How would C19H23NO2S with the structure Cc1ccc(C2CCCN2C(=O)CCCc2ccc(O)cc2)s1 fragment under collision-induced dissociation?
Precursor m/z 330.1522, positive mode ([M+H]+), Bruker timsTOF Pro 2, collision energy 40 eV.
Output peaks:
**intermediate (5-30%)** 70.0662 [C4H8N+] 111.0267 [C6H7S+] 117.0704 [C9H9+] 121.0653 [C8H9O+] 145.0654 [C10H9O+] 163.0761 [C10H11O2+]
**dominant (above 30% of base peak)** 107.0497 [C7H7O+] 151.0582 [C9H11S+]
CCS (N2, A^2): 178.3
